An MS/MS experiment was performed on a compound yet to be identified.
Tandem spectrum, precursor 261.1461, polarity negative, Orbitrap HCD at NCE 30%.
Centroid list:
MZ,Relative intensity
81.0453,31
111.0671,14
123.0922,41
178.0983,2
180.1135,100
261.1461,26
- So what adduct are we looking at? [M-H]-
- Formula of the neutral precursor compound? C12H18N6O
- Elucidated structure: C(C)(C)n1ncc(C(=O)N(C)Cc2ncn[nH]2)c1C
